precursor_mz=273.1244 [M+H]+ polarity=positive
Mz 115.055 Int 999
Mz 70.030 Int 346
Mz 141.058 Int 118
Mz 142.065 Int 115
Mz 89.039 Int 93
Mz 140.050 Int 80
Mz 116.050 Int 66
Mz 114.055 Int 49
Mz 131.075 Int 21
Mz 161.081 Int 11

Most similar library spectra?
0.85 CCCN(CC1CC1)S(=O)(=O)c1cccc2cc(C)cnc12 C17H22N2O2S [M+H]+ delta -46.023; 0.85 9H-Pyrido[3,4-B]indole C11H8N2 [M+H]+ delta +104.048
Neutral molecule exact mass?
272.1161
Formula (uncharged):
C15H16N2O3
Give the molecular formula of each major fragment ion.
142.065 C10H8N+, 141.058 C10H7N+, 140.050 C10H6N+, 116.050 C8H6N+, 70.030 C3H4NO+
Best-matching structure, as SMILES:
Cc1ccc2cccc(OC(=O)N3CCOCC3)c2n1
MS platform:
Bruker timsTOF Pro 2
Collision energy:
60 eV
